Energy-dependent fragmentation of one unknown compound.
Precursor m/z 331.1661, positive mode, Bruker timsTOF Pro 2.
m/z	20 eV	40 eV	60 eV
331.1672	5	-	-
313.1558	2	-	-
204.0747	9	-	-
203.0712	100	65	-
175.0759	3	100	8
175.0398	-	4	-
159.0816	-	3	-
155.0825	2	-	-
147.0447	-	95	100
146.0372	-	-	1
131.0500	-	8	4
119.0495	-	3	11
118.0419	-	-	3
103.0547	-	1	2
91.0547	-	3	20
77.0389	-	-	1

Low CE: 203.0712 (C12H11O3+) most intense. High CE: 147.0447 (C9H7O2+) most intense.
ADDUCT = [M+H]+
FRAGMENTS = 203.0712 C12H11O3+, 175.0759 C11H11O2+, 147.0447 C9H7O2+, 119.0495 C8H7O+, 91.0547 C7H7+
FORMULA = C18H22N2O4
SMILES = CCOc1ccc2c(c1)C=C(C(=O)NC1CCCCNC1=O)CO2
